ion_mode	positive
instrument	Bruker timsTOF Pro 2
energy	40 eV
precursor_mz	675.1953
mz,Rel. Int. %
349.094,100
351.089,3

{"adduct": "[2M+Na]+", "neutral_mass": "326.1033", "formula": "C15H19ClN2O4"}
